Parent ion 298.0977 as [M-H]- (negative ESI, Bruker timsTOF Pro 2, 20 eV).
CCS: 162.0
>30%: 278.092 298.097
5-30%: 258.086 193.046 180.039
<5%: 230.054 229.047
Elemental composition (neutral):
C14H13F4N3
Fragment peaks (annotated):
278.092 C14H11F3N3-; 258.086 C14H10F2N3-; 180.039 C8H4F2N3-
Structure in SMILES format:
Fc1cc2ncc(NCC3CCCC3(F)F)nc2cc1F
Title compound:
N-[(2,2-difluorocyclopentyl)methyl]-6,7-difluoroquinoxalin-2-amine
